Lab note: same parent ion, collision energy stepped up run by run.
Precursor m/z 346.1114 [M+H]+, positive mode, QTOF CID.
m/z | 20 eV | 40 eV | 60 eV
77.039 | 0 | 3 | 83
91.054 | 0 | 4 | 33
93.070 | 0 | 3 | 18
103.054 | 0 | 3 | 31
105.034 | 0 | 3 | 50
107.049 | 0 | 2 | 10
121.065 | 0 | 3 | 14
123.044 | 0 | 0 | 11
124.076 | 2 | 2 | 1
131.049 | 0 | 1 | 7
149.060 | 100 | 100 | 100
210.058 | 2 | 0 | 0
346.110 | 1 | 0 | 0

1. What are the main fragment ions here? 149.060 C9H9O2+, 123.044 C7H7O2+, 121.065 C8H9O+, 105.034 C7H5O+, 103.054 C8H7+, 93.070 C7H9+, 91.054 C7H7+, 77.039 C6H5+
2. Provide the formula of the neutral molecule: C18H19NO4S
3. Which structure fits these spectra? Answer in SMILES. COc1ccccc1NC(=O)CSCc1cccc2c1OCCO2
